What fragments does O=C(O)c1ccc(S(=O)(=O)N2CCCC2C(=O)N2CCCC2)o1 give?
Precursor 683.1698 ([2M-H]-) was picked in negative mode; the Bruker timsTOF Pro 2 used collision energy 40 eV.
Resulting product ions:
m/z=130.9791, RelativeIntensity=5
m/z=184.0433, RelativeIntensity=2
m/z=226.0175, RelativeIntensity=53
m/z=231.0793, RelativeIntensity=2
m/z=233.1297, RelativeIntensity=62
m/z=253.1005, RelativeIntensity=7
m/z=297.0916, RelativeIntensity=100
